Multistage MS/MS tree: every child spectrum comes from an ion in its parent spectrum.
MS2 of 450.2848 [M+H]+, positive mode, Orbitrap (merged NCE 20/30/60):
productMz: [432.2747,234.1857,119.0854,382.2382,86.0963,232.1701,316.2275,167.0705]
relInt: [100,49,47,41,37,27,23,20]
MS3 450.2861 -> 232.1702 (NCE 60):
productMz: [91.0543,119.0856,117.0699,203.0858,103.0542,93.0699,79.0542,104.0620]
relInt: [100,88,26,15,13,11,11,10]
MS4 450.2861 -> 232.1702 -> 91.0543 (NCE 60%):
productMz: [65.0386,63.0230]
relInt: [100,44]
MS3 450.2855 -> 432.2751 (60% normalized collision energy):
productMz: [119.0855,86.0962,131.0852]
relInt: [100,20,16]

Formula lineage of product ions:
C25H40NO6+ -(C10H18O5)-> C15H22NO+ -(C8H15NO)-> C7H7+
C25H40NO6+ -(H2O)-> C25H38NO5+
Neutral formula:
C25H39NO6
State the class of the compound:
Isoindoles and derivatives / Isoindolines
SMILES:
COC(=O)C=CC(O)C(O)CCC(C)=CC1C=C(C)C(C)C2C(CC(C)C)NC(=O)C12O
Name:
Amiaspochalasin I
